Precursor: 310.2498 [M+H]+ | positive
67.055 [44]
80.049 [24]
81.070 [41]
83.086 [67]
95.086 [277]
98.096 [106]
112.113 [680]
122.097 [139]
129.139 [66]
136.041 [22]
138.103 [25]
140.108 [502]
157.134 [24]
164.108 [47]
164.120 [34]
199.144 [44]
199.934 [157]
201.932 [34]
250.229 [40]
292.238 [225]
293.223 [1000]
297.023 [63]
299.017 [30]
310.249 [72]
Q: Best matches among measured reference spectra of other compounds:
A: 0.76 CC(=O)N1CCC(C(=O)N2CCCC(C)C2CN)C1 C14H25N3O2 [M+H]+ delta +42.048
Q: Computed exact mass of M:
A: 309.2416
Q: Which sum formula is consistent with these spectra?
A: C17H31N3O2
Q: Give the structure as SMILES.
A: CC(=O)N1CCC(CCC(=O)N2CCCC(C)C2CN)CC1
Q: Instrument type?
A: Bruker timsTOF Pro 2
Q: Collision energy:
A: 40 eV
Q: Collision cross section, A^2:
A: 168.4
